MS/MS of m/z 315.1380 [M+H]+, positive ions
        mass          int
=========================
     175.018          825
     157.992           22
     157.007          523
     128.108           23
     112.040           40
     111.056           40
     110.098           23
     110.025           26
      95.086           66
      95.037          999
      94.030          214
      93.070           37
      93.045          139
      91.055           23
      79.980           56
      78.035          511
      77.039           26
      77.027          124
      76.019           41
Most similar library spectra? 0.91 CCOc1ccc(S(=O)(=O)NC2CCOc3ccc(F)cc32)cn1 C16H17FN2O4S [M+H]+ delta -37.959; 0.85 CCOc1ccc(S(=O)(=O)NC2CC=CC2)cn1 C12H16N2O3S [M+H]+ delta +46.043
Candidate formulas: C14H22N2O4S (+2.2 ppm), C19H19FO3 (-3.5 ppm), C13H25Cl2FN2O (-6.6 ppm), C14H19FN2O5 (+9.3 ppm), C12H21F3N2O2S (+10.0 ppm); 47 CHNOPSFCl formulas within 10 ppm
Assigned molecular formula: C14H22N2O4S
From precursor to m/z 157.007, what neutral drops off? C9H18O2
Assigned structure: CCOc1ccc(S(=O)(=O)NC2CCC(CO)CC2)cn1
Name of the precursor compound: 6-ethoxy-N-[(1r,4r)-4-(hydroxymethyl)cyclohexyl]pyridine-3-sulfonamide
Instrument: Bruker timsTOF Pro 2
Collision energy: 60 eV
